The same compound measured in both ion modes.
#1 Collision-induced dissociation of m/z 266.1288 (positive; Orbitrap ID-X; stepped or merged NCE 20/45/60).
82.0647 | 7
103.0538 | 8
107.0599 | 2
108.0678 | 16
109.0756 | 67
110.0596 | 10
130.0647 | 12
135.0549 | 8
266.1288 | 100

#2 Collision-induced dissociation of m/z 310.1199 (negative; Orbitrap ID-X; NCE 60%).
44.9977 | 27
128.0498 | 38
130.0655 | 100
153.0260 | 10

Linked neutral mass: 265.1215 from 266.1288 as [M+H]+; 265.1217 from 310.1199 as [M+HCOO]-
FORMULA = C16H15N3O
SMILES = Cc1ccncc1NC(=O)C(C)c1cccc(C#N)c1
